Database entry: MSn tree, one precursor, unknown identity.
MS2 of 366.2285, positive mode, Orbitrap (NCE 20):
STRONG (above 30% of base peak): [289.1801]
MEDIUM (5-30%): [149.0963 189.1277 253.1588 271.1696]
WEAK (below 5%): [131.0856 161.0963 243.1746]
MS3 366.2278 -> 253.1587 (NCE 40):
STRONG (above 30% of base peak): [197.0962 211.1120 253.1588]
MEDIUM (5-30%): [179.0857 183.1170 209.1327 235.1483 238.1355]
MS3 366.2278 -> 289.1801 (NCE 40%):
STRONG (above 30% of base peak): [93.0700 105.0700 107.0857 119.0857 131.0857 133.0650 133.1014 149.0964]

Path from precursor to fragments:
C20H32NO5+ -(C2H11NO4)-> C18H21O+
C20H32NO5+ -(C2H7NO2)-> C18H25O3+
{"adduct": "[M+NH4]+", "formula": "C20H28O5", "name": "2(3H)-Furanone, 5-[4-[1-(acetyloxy)-4-oxo-5-[(2Z)-2-penten-1-yl]-2-cyclopenten-1-yl]butyl]dihydro-", "smiles": "CCC=CCC1C(=O)C=CC1(CCCCC1CCC(=O)O1)OC(C)=O"}
